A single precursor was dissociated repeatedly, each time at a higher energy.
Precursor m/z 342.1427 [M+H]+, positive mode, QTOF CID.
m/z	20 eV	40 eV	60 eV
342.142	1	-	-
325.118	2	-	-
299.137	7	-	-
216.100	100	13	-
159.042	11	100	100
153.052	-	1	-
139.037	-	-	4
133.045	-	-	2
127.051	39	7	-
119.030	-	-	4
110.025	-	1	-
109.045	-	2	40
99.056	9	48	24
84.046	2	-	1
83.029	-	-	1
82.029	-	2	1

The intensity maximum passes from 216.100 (C11H13F3N+) at low energy to 159.042 (C8H6F3+) at high energy.
fragments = 216.100 C11H13F3N+; 159.042 C8H6F3+; 127.051 C5H7N2O2+; 109.045 C7H6F+; 99.056 C4H7N2O+
formula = C16H18F3N3O2
smiles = NC(=O)NC1(C(=O)N(Cc2ccc(C(F)(F)F)cc2)C2CC2)CC1
